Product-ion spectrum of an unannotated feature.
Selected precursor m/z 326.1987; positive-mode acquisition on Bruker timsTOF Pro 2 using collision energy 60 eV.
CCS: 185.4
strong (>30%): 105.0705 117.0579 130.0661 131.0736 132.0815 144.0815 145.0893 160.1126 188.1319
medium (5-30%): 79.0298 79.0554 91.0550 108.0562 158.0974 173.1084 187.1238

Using [M+H]+, the arithmetic 326.1987 - 1.0073 gives 325.1914 Da for M.
We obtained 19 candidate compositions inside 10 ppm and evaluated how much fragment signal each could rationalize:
C15H24FN5O2 +0.1 ppm, 100%
C16H28N3O2P -1.5 ppm, 100%
C18H23N5O +3.6 ppm, 100%
Equal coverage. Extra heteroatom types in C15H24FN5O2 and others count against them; C18H23N5O stands (+3.6 ppm, RDBE 10).
With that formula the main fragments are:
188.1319 C12H16N2+, loss of C6H8N3O
160.1126 C11H14N+, loss of C7H10N4O
145.0893 C10H11N+, loss of C8H13N4O
144.0815 C10H10N+, loss of C8H14N4O
132.0815 C9H10N+, loss of C9H14N4O
131.0736 C9H9N+, loss of C9H15N4O
130.0661 C9H8N+, loss of C9H16N4O
117.0579 C8H7N+, loss of C10H17N4O
105.0705 C8H9+, loss of C10H15N5O
For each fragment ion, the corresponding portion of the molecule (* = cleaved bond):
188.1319 *N1CCN(c2cc(C)ccc2C)CC1
117.0579 *N(*)c1cc(C)ccc1C
105.0705 *c1cc(C)ccc1C
Everything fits Cc1ccc(C)c(N2CCN(CC(=O)Nc3cnccn3)CC2)c1, a C18H23N5O molecule.
